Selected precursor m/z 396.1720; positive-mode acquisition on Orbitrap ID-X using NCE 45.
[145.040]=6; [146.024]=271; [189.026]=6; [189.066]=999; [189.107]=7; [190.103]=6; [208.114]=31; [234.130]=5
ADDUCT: [M+H]+
NEUTRAL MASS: 395.1645
FORMULA: C22H22FN3O3
FRAGMENTS: 208.114 C12H15FNO+; 189.066 C10H9N2O2+; 146.024 C8H4NO2+
NAME: Ketanserin
SMILES: c1cc(F)ccc1C(=O)C1CCN(CCn2c(=O)[nH]c3ccccc3c2=O)CC1
